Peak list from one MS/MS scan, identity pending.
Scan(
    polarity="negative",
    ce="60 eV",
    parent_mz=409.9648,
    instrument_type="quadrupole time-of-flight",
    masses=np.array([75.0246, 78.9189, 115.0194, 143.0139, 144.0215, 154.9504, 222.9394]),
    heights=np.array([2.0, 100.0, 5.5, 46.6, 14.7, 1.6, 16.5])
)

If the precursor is [M-H]-, then M = 409.9648 + 1.0073 = 410.9721 Da.
The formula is C17H9BrF3NO3 (+0.7 ppm, RDBE 12).
Candidate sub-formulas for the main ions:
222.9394 C9H4BrO2-, loss of C8H4F3NO
144.0215 C9H4O2-, loss of C8H4BrF3NO
143.0139 C9H3O2-, loss of C8H5BrF3NO
115.0194 C8H3O-, loss of C9H5BrF3NO2
78.9189 Br-, loss of C17H8F3NO3; bromide
Substructures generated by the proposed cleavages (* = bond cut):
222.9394 *c1cc(=O)c2ccc(Br)cc2o1
144.0215 *c1ccc2c(=O)cc(*)oc2c1
143.0139 *c1ccc2c(=O)cc(*)oc2c1
Match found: C17H9BrF3NO3 / O=C(Nc1ccccc1C(F)(F)F)c1cc(=O)c2ccc(Br)cc2o1
Alternative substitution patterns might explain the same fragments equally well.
